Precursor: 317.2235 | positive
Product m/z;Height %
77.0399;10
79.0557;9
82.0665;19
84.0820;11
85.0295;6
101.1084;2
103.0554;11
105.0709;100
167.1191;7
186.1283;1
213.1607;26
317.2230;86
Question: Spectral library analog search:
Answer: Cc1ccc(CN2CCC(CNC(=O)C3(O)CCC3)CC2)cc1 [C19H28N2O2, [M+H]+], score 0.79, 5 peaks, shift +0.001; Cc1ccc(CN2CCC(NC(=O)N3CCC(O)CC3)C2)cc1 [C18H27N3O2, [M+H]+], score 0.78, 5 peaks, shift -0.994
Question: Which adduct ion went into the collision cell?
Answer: [M+H]+
Question: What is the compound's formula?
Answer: C19H28N2O2
Question: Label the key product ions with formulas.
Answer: 213.1607 C11H21N2O2+, 105.0709 C8H9+, 82.0665 C5H8N+
Question: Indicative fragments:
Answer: 84.0820 = tetrahydropyridinium (piperidine type), 77.0399 = phenyl
Question: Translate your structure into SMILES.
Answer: CCOC1CC1C(=O)NC1CCN(C(C)c2ccccc2)CC1
Question: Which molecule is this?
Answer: 2-ethoxy-N-[1-(1-phenylethyl)piperidin-4-yl]cyclopropane-1-carboxamide
Question: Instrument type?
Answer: Bruker timsTOF Pro 2
Question: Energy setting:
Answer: 20/40/60 eV combined
Question: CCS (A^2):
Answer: 181.2
